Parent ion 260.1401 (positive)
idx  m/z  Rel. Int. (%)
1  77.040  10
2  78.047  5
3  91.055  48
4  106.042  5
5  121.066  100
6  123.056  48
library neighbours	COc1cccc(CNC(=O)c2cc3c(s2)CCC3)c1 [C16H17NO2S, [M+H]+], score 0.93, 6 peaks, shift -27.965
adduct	[M+H]+
neutral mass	259.1321
candidate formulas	C7H17N9S (+0.2 ppm), C6H19ClFN7O (+1.8 ppm), C14H17N3O2 (+2.9 ppm), C13H22ClNO2 (-4.2 ppm); 12 CHNOPSFCl formulas within 10 ppm
formula	C14H17N3O2
precursor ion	C14H18N3O2+
fragments	123.056 C6H7N2O+; 121.066 C8H9O+; 91.055 C7H7+; 78.047 C6H6+; 77.040 C6H5+
groups	amide; methoxy; benzene ring; pyrazole
smiles	COc1cccc(CNC(=O)c2cc(C)n(C)n2)c1
instrument	Bruker timsTOF Pro 2
collision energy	40 eV
ccs	163.7
